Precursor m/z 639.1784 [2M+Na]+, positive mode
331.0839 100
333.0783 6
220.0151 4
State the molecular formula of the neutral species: C13H16N4O3S. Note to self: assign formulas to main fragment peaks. 220.0151 C7H7N3NaO2S+. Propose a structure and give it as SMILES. O=C(NC1CCCCNC1=O)c1cnc2n(c1=O)CCS2. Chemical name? 5-oxo-N-(2-oxoazepan-3-yl)-2H,3H,5H-[1,3]thiazolo[3,2-a]pyrimidine-6-carboxamide. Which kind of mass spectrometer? Bruker timsTOF Pro 2. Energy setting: 60 eV. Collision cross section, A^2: 236.9.
